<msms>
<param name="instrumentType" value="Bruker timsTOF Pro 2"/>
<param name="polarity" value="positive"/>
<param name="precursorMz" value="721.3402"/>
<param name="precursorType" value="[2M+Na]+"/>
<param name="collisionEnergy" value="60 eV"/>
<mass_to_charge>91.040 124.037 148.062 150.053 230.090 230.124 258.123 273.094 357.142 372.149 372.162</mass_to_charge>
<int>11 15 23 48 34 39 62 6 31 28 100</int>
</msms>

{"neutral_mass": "349.1750", "formula": "C16H23N5O4", "rdbe": "8", "smiles": "c1(C)nn(C)c(C)c1OCC(=O)N1CC(O)C(Oc2cnn(C)c2)C1"}
